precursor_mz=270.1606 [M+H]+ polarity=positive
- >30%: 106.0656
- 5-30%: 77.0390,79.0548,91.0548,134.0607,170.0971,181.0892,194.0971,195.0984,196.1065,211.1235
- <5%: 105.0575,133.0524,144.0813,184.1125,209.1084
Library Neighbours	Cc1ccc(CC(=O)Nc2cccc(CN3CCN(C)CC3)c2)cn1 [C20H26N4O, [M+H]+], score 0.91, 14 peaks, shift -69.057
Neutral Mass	269.1528
Candidate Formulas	C16H19N3O (+1.9 ppm), C14H24NO2P (-4.2 ppm), C8H23N5O3S (+4.3 ppm), C15H24ClNO (-4.9 ppm); 11 CHNOPSFCl formulas within 10 ppm
Formula	C16H19N3O
Fragments	211.1235 C14H15N2+, 209.1084 C14H13N2+, 134.0607 C8H8NO+, 106.0656 C7H8N+, 91.0548 C7H7+, 79.0548 C6H7+, 77.0390 C6H5+
Groups	amide; secondary amine; benzene ring; pyridine
Smiles	CNCc1cccc(NC(=O)Cc2ccc(C)nc2)c1
Instrument	Bruker timsTOF Pro 2
Collision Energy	40 eV
Ccs	158.0
